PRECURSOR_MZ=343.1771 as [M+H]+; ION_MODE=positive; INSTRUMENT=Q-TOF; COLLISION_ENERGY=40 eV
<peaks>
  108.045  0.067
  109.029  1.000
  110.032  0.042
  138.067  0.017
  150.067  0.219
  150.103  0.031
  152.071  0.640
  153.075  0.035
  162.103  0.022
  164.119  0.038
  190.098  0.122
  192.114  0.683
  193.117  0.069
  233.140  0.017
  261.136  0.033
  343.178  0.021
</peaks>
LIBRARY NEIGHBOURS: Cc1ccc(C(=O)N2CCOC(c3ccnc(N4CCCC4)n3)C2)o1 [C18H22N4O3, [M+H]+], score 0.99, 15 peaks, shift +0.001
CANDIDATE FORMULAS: C12H28Cl2N6O (-1.0 ppm), C9H24FN8O3P (+1.5 ppm), C18H22N4O3 (+1.8 ppm), C13H31ClN4S2 (+5.7 ppm); 48 CHNOPSFCl formulas within 10 ppm
FORMULA: C18H22N4O3
FRAGMENTS: 261.136 C13H17N4O2+; 192.114 C10H14N3O+; 190.098 C10H12N3O+; 164.119 C9H14N3+; 152.071 C8H10NO2+; 150.067 C7H8N3O+; 109.029 C6H5O2+; 108.045 C6H6NO+
GROUPS: amide; morpholine; pyrrolidine; furan; pyrimidine
SMILES: Cc1ccoc1C(=O)N1CCOC(c2ccnc(N3CCCC3)n2)C1
